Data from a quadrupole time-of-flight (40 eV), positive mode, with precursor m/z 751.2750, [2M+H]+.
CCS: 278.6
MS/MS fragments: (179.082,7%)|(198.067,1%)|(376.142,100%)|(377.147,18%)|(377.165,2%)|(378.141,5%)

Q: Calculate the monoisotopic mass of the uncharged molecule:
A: 375.1350
Q: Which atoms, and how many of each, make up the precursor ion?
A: C38H45Cl2N6O6+
Q: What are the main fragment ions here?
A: 376.142 C19H23ClN3O3+; 179.082 C9H11N2O2+
Q: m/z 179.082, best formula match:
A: C9H11N2O2+
Q: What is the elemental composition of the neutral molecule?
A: C19H22ClN3O3
Q: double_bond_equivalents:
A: 10
Q: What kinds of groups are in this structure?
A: amide; methoxy; benzene ring; pyrazole; aryl chloride
Q: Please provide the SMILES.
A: COc1cc2c(cc1Cl)CN(C(=O)c1n[nH]c3c1CC(C)OC3C)CC2
